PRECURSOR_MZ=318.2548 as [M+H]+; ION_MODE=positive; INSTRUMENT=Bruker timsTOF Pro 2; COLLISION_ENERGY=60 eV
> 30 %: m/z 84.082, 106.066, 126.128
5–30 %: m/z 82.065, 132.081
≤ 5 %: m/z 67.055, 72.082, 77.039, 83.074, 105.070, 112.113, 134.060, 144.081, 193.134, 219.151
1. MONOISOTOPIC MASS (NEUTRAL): 317.2467
2. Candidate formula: C19H31N3O
3. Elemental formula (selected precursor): C19H32N3O+
4. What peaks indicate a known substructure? 84.082 = tetrahydropyridinium (piperidine type)
5. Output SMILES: CC(C)NC(=O)Cc1ccc(NC2CCN(C(C)C)CC2)cc1
